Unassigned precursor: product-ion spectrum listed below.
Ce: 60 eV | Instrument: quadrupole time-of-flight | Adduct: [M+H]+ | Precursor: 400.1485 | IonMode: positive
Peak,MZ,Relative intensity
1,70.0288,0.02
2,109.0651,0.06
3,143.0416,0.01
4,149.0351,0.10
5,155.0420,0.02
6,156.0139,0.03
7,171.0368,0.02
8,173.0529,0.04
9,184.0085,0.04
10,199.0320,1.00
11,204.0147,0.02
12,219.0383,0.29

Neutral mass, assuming [M+H]+: 400.1485 - 1.0073 = 399.1412 Da.
Searched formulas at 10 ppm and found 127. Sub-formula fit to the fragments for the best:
C13H18FN9O5 -0.7 ppm, 100%
C18H20F3N3O4 +1.6 ppm, 100%
C16H17N9O4 +2.2 ppm, 100%
No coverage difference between C18H20F3N3O4 and C16H17N9O4 was observed; formula = C18H20F3N3O4 (+1.6 ppm, RDBE 9).
Consistent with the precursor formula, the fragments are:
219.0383 C8H6F3N2O2+, loss of C10H15NO2
149.0351 C7H5N2O2+, loss of C11H16F3NO2
109.0651 C7H9O+, loss of C11H12F3N3O3
These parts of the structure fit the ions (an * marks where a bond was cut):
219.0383 *C(=O)Nc1cnc(C(F)(F)F)cc1OC
149.0351 *C(=O)Nc1cnc(*)cc1OC
109.0651 *C(*)c1ccc(CC)o1
ID: CCc1ccc(C2COCCN2C(=O)Nc2cnc(C(F)(F)F)cc2OC)o1  FORMULA: C18H20F3N3O4
